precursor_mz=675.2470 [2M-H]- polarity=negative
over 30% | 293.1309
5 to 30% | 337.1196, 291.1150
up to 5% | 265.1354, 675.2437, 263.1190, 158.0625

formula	C19H18N2O4
groups	carboxylic acid, amide, lactam, benzene ring
smiles	CN1C(=O)CCc2cc(C(=O)Nc3cccc(CC(=O)O)c3)ccc21
instrument	Bruker timsTOF Pro 2
collision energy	20/40/60 eV combined
ccs	257.6
